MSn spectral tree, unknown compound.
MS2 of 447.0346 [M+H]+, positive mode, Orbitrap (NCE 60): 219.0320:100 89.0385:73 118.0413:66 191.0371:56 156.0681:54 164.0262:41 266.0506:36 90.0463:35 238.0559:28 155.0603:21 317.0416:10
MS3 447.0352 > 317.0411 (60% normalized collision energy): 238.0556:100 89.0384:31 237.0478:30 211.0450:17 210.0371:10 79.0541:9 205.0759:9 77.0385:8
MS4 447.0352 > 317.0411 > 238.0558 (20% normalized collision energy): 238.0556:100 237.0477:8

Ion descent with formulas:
C19H16ClN4O3S2+ -(C4H3ClN2O)-> C15H13N2O2S2+ -(CH3O2S)-> C14H10N2S+
1. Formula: C19H15ClN4O3S2
2. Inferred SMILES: CS(=O)(=O)c1ccc2nc(NC(=O)c3cccc(Cn4cc(Cl)cn4)c3)sc2c1
